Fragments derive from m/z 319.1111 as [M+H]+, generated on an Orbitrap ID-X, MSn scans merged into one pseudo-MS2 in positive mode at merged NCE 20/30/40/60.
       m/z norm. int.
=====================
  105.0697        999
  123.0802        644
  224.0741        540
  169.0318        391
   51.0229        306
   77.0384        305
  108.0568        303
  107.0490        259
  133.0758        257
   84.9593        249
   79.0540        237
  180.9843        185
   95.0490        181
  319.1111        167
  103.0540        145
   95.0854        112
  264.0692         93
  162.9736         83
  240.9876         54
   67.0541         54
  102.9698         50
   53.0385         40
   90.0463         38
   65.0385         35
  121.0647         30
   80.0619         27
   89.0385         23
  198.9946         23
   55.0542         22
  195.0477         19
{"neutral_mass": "318.1038", "formula": "C16H18N2O3S", "rdbe": "9", "smiles": "Cn1cccc(C(=O)NCC2(O)CCCc3sccc32)c1=O"}
